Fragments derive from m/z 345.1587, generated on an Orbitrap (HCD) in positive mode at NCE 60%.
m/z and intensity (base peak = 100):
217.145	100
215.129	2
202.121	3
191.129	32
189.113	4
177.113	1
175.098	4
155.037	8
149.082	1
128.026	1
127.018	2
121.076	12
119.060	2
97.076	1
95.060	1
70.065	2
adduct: [M+H]+
precursor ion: C17H22ClN6+
diagnostic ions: 70.065 = pyrrolinium (proline/pyrrolidine immonium)
formula: C17H21ClN6
rdbe: 10
groups: aniline nitrogen; pyridine; piperazine; pyrrolidine; pyrimidine; aryl chloride
name: 4-[4-(3-CHLOROPYRIDIN-4-YL)PIPERAZIN-1-YL]-6-(PYRROLIDIN-1-YL)PYRIMIDINE
smiles: C1CN(c2cc(N3CCCC3)ncn2)CCN1c1ccncc1Cl
